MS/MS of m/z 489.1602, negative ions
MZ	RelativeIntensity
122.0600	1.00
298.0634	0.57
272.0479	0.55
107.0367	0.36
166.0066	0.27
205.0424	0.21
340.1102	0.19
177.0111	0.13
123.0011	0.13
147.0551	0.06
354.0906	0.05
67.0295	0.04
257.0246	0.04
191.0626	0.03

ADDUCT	[M-H]-
NEUTRAL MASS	490.1675
FORMULA	C26H26N4O4S
FRAGMENTS	354.0906 C18H16N3O3S-
RDBE	16
CLASS	Organoheterocyclic compounds > Thienopyrimidines
SMILES	COc1cccc(NC(=O)C2CCCN(c3nc4ccsc4c(=O)n3-c3cccc(OC)c3)C2)c1
NAME	N-(3-METHOXYPHENYL)-1-[3-(3-METHOXYPHENYL)-4-OXO-3H,4H-THIENO[3,2-D]PYRIMIDIN-2-YL]PIPERIDINE-3-CARBOXAMIDE
INSTRUMENT	Orbitrap ID-X
COLLISION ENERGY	45% (normalized)
